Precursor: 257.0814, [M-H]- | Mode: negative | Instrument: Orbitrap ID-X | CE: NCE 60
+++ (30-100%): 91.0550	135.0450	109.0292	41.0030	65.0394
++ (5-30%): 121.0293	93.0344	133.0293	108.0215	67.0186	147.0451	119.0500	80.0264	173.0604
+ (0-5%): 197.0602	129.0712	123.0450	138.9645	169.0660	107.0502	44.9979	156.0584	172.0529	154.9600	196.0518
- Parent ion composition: C15H13O4-
- Exercise: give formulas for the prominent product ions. 135.0450 C8H7O2-; 133.0293 C8H5O2-; 121.0293 C7H5O2-; 109.0292 C6H5O2-; 93.0344 C6H5O-; 91.0550 C7H7-; 65.0394 C5H5-; 41.0030 C2HO-
- Composition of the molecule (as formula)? C15H14O4
- RDB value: 9
- Structure, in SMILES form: Oc1ccc(C2COc3cc(O)ccc3C2)c(O)c1
- Library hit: Demethylvestitol, (R)-
